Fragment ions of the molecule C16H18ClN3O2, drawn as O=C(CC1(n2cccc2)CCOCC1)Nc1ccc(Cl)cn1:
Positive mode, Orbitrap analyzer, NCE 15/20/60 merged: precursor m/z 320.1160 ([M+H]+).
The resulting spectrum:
<peaks>
• 68.0493 ... 5% [C4H6N+]
• 69.0698 ... 6% [C5H9+]
• 79.0541 ... 5% [C6H7+]
• 94.0286 ... 5%
• 97.0647 ... 5% [C6H9O+]
• 107.0490 ... 3% [C7H7O+]
• 120.0807 ... 11% [C8H10N+]
• 129.0213 ... 23% [C5H6ClN2+]
• 130.0053 ... 7%
• 144.0807 ... 5% [C10H10N+]
• 150.0913 ... 7% [C9H12NO+]
• 155.0006 ... 13% [C6H4ClN2O+]
• 174.0914 ... 3% [C11H12NO+]
• 192.1019 ... 7% [C11H14NO2+]
• 205.0527 ... 3% [C11H10ClN2+]
• 235.0634 ... 4% [C12H12ClN2O+]
• 253.0740 ... 2% [C12H14ClN2O2+]
• 302.1058 ... 100% [C16H17ClN3O+]
• 320.1159 ... 6% [C16H19ClN3O2+]
</peaks>
